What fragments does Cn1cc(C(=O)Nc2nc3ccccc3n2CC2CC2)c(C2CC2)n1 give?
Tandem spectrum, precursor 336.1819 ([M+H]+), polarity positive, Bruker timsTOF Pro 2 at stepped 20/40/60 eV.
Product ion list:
Strong (>30%)	336.183 [C19H22N5O+] 121.077 [C7H9N2+] 149.072 [C8H9N2O+]
Medium (5-30%)	94.066 80.050 282.136 [C15H16N5O+]
Weak (<5%)	294.135 [C16H16N5O+] 106.053 [C6H6N2+] 105.045 [C6H5N2+]
Collision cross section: 180.0
